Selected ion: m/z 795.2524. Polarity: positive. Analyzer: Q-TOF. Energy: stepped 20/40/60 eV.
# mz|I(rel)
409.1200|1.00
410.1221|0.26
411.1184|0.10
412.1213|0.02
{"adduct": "[2M+Na]+", "formula": "C20H22N2O4S", "rdbe": "11"}
